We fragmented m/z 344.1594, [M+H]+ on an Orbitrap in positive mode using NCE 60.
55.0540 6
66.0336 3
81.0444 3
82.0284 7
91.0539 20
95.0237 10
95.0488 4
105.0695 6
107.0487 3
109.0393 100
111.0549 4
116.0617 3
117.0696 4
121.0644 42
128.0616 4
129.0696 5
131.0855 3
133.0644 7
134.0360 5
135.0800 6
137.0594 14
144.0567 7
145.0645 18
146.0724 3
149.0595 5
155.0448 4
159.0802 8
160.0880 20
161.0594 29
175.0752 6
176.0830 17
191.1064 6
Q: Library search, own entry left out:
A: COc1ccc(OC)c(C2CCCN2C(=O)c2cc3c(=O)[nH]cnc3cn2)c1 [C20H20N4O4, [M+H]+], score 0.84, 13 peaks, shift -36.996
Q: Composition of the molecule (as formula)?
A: C18H21N3O4
Q: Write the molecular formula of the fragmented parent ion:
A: C18H22N3O4+
Q: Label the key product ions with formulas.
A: 161.0594 C10H9O2+; 145.0645 C10H9O+; 121.0644 C8H9O+; 109.0393 C5H5N2O+; 91.0539 C7H7+
Q: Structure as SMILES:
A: COc1ccc(OC)c(C2CCCN2C(=O)c2ccnc(OC)n2)c1
